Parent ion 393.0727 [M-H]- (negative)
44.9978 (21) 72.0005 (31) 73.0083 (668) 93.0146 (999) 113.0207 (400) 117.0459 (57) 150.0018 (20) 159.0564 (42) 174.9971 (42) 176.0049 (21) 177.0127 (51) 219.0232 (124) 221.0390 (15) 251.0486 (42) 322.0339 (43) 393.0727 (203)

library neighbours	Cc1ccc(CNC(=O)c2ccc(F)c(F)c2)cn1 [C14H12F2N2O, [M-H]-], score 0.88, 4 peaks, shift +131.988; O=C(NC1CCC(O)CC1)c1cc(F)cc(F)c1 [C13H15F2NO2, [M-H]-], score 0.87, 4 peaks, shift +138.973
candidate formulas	C18H16F2N2O4S (+0.2 ppm), C11H16FN6O7P (-0.6 ppm), C12H18N4O9S (+1.3 ppm), C16H18F3O6P (+1.7 ppm), C14H15N6O6P (+2.3 ppm); 107 CHNOPSFCl formulas within 5 ppm
formula	C18H16F2N2O4S
rdbe	11
smiles	COC(=O)c1c(NC(=O)c2c(F)cccc2F)sc2c1CCN(C(C)=O)C2
instrument	Orbitrap ID-X, MSn scans merged into one pseudo-MS2
collision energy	NCE 20/30/40/60 merged
